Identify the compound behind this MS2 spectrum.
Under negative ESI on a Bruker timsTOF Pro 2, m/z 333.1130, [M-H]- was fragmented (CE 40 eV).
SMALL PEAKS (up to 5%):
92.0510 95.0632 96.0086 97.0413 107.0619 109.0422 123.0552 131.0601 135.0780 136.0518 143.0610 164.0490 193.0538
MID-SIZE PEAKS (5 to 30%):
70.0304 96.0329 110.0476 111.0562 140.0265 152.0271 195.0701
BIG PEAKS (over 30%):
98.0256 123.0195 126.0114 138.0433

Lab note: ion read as [M-H]-, so M = 333.1130 + 1.0073 = 334.1203 Da.
Of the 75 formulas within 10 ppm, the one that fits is C16H19ClN4O2 (+1.9 ppm, RDBE 9).
Formulas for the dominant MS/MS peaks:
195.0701 C10H12ClN2-, loss of C6H6N2O2
152.0271 C8H7ClN-, loss of C8H11N3O2
126.0114 C6H5ClN-, loss of C10H13N3O2
123.0195 C5H3N2O2-, loss of C11H15ClN2
70.0304 C3H4NO-, loss of C13H14ClN3O
Cleaved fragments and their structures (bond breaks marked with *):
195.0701 *N1CCN(c2cccc(Cl)c2)CC1
126.0114 *N(*)c1cccc(Cl)c1
The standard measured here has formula C16H19ClN4O2 and structure Cc1noc(C)c1NC(=O)N1CCN(c2cccc(Cl)c2)CC1.
